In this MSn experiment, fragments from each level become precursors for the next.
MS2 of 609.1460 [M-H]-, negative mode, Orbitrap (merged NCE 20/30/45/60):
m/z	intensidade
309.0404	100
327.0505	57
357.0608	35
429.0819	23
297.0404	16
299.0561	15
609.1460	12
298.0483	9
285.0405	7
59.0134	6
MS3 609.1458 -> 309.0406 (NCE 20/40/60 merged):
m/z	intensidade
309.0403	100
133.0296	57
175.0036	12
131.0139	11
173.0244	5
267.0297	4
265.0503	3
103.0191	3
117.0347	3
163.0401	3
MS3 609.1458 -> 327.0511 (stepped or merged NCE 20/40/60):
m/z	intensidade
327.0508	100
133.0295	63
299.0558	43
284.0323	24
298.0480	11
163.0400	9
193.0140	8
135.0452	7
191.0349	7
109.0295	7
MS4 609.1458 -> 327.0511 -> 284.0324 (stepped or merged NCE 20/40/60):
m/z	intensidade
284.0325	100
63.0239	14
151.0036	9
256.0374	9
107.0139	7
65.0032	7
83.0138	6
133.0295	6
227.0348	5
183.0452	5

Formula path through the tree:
C27H29O16- -(C10H20O10)-> C17H9O6-
C27H29O16- -(C10H18O9)-> C17H11O7- -(C2H3O)-> C15H8O6-
Which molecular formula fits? C27H30O16
Annotated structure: O=c1cc(-c2ccc(O)c(O)c2)oc2c(C3OC(CO)C(O)C(O)C3OC3OC(CO)C(O)C(O)C3O)c(O)cc(O)c12
Identify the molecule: 2''-O-beta-L-galactopyranosylorientin
Which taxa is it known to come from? Trollius ledebouri, Cannabis sativa
